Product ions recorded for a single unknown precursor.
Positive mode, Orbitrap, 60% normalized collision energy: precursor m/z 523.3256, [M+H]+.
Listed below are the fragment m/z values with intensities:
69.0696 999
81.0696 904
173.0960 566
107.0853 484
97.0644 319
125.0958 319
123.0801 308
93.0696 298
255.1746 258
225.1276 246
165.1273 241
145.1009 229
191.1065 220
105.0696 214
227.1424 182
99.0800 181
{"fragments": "173.0960 C12H13O+; 107.0853 C8H11+; 97.0644 C6H9O+; 81.0696 C6H9+; 69.0696 C5H9+", "diagnostic_ions": "69.0696 = prenyl cation", "formula": "C29H46O8", "rdbe": "7", "class": "Lipids and lipid-like molecules > Steroids and steroid derivatives", "smiles": "CC(=O)OC1CC2C(=O)C=C3C(CCC4(C)C(C(C)(O)C(O)CCC(C)(C)O)CCC34O)C2(C)CC1O", "name": "3-O-Acetyl-20-hydroxyecdysone", "main_family": "Asteraceae"}
